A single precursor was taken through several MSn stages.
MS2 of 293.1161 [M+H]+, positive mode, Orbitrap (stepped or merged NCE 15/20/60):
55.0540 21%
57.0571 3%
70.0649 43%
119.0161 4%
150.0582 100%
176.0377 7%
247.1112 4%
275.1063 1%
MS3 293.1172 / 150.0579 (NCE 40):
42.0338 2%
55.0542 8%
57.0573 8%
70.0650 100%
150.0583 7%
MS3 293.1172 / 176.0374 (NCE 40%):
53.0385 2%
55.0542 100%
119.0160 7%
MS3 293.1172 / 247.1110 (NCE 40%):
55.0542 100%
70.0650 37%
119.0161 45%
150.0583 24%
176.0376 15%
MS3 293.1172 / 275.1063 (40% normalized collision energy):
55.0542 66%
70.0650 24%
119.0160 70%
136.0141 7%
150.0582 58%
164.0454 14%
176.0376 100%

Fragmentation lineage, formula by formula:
C11H21N2O5S+, minus C6H9NO3 gives C5H12NO2S+
C11H21N2O5S+, minus C5H11NO2 gives C6H10NO3S+
C11H21N2O5S+, minus CH2O2 gives C10H19N2O3S+
C11H21N2O5S+, minus H2O gives C11H19N2O4S+
Formula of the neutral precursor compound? C11H20N2O5S
Identify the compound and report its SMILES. CC(C)C(NC(=O)N(C)C1CCS(=O)(=O)C1)C(=O)O
